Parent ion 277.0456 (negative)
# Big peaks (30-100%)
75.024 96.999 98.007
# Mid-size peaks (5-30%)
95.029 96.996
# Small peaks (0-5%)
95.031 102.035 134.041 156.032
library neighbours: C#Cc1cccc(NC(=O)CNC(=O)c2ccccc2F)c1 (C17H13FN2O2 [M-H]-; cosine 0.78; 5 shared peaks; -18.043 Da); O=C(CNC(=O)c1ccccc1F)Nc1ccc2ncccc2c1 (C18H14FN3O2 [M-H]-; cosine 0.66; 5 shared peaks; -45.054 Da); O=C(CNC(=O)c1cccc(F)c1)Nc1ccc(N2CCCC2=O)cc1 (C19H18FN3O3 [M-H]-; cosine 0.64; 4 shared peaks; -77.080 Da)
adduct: [M-H]-
formula: C13H11FN2O2S
rdbe: 9
smiles: O=C(CNC(=O)c1ccccc1F)Nc1ccsc1
instrument: Bruker timsTOF Pro 2
collision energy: 60 eV
ccs: 163.6
